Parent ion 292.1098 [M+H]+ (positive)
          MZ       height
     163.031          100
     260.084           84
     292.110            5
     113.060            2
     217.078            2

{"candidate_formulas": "C14H14FN3O3 (+2.1 ppm), C11H19Cl2N5 (+2.7 ppm), C11H18ClF4NO (+4.2 ppm), C6H19ClFN7OS (-6.6 ppm), C8H19ClFN3O5 (+9.6 ppm); 36 CHNOPSFCl formulas within 10 ppm", "formula": "C14H14FN3O3", "groups": "ester; amide; methoxy; benzene ring; imidazole; aryl fluoride", "smiles": "COC(=O)C1(CNC(=O)c2ccc3[nH]cnc3c2F)CC1", "instrument": "Bruker timsTOF Pro 2", "collision_energy": "20 eV", "ccs": "164.9"}
